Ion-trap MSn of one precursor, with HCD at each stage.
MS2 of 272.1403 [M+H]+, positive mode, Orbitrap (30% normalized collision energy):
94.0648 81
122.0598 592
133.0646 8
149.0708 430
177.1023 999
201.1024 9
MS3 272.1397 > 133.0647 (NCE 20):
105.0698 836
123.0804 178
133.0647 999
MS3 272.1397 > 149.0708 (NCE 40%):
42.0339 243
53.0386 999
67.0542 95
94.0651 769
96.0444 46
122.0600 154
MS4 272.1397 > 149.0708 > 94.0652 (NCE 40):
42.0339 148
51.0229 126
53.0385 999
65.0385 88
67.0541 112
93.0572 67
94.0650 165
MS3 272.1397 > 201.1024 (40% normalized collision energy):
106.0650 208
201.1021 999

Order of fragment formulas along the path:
C15H18N3O2+ -(C7H9NO)-> C8H9N2O+ -(C2HNO)-> C6H8N+
{"formula": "C15H17N3O2", "smiles": "c1(C(=O)N(CC)c2ccncc2)oc(C2CC2)nc1C"}
